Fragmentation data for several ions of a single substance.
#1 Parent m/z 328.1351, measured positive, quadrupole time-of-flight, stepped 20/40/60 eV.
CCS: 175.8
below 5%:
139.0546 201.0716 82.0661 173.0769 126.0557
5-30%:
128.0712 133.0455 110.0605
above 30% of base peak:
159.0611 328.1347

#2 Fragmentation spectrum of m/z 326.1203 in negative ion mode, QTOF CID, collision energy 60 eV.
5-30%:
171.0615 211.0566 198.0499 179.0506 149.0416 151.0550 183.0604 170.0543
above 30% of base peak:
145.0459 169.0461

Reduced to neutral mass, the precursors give 327.1278 from 328.1351 as [M+H]+; 327.1276 from 326.1203 as [M-H]-.
Formula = C19H18FNO3
Fragments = from the [M-H]- precursor, 211.0566 C14H8FO-, 198.0499 C13H7FO-, 179.0506 C13H7O-, 171.0615 C12H8F-, 145.0459 C10H6F-
Smiles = O=C(O)C1C2CN(C(=O)CCc3ccc(F)c4ccccc34)CC21
